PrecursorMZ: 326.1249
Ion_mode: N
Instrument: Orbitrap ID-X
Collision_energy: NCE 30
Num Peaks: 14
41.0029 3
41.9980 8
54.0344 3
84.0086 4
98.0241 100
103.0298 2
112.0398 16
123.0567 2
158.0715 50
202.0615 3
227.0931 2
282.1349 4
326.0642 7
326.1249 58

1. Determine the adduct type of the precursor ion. [M-H]-
2. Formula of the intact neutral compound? C16H17N5O3
3. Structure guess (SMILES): Cn1nc(-c2cccnc2)cc1CNC(=O)CN1C(=O)CCC1=O
